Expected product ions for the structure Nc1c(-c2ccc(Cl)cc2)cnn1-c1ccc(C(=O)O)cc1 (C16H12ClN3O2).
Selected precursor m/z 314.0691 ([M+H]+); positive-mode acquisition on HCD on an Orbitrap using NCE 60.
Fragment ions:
65.039,41
132.068,44
163.050,38
207.092,23
208.100,29
251.081,20
252.089,100
278.092,33 = C16H12N3O2+
